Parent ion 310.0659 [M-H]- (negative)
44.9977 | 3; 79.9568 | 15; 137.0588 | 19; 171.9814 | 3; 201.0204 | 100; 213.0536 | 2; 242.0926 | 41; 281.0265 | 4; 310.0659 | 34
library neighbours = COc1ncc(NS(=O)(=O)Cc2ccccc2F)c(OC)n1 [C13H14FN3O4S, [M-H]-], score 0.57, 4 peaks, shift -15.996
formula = C13H14FN3O3S
smiles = CCOc1ncc(NS(=O)(=O)Cc2ccccc2F)cn1
instrument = Orbitrap ID-X
collision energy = NCE 30%
